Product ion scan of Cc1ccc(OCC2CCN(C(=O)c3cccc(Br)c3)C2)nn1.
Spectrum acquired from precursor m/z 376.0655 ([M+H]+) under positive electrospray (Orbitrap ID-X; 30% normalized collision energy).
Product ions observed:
182.944 [100] [C7H4BrO+]
266.018 [90] [C12H13BrNO+]
176.118 [7] [C10H14N3+]
211.971 [7] [C8H7BrNO+]
111.055 [2] [C5H7N2O+]
